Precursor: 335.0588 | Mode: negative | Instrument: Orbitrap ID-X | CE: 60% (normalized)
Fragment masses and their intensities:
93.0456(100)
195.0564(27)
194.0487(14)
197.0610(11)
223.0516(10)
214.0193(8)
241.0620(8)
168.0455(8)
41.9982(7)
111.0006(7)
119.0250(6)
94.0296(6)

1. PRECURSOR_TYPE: [M-H]-
2. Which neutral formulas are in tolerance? C19H13ClN2O2 (-1.4 ppm), C7H15F3N6O2S2 (+3.2 ppm), C10H21ClO8S (+4.5 ppm); 53 CHNOPSFCl formulas within 5 ppm
3. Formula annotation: C19H13ClN2O2
4. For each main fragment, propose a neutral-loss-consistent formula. 223.0516 C13H7N2O2-; 195.0564 C12H7N2O-; 93.0456 C5H5N2-
5. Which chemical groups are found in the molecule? amide, ketone, benzene ring, pyridine, aryl chloride
6. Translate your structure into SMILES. O=C(Nc1ccncc1)c1ccccc1C(=O)c1ccc(Cl)cc1
